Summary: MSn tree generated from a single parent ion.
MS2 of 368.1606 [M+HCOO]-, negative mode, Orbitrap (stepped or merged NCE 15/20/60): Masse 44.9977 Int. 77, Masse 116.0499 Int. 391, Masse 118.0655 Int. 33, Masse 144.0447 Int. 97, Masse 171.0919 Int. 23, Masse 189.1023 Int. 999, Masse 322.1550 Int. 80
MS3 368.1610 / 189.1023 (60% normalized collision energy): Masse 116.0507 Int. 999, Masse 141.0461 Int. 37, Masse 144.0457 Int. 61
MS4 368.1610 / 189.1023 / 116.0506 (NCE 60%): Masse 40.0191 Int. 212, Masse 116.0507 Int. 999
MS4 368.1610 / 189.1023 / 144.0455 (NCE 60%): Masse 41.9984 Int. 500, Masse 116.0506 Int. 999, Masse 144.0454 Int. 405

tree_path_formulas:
C20H22N3O4-, minus C9H9NO3 gives C11H13N2O-, minus C3H7NO gives C8H6N-
C20H22N3O4-, minus C9H9NO3 gives C11H13N2O-, minus C2H7N gives C9H6NO-
1. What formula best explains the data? C19H21N3O2
2. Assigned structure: CCNC(=O)C1Cc2ccccc2N1C(=O)NCc1ccccc1
